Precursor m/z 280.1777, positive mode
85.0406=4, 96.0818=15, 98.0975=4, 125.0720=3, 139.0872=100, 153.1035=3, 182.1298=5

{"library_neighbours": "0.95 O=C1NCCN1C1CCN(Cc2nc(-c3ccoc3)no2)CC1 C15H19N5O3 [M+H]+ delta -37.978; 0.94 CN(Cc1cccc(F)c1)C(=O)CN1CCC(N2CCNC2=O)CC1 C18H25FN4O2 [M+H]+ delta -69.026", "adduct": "[M+H]+", "neutral_mass": "279.1695", "formula": "C13H21N5O2", "rdbe": "6", "groups": "tertiary amine, urea, piperidine", "smiles": "CCc1noc(CN2CCC(N3CCNC3=O)CC2)n1", "instrument": "Bruker timsTOF Pro 2", "collision_energy": "40 eV", "ccs": "165.4"}
